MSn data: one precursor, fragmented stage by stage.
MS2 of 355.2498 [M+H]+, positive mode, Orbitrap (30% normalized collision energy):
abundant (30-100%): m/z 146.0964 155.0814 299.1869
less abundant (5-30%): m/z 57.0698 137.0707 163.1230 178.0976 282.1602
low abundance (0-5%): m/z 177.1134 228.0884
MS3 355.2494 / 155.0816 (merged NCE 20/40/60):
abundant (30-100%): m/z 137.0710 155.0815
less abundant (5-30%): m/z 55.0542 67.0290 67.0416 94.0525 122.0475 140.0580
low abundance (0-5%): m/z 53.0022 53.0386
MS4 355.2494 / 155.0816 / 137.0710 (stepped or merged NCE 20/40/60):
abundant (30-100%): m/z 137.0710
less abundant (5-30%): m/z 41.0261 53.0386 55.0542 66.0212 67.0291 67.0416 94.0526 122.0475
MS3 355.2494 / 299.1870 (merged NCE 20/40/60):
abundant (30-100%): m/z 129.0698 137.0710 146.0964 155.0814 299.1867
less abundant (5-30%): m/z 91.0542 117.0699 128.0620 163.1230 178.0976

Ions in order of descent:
C21H31N4O+, minus C4H8 gives C17H23N4O+
1. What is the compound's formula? C21H30N4O
2. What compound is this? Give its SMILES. CC(C)c1cc(C(=O)N2CC(N)C(c3ccccc3)C2)nn1C(C)(C)C
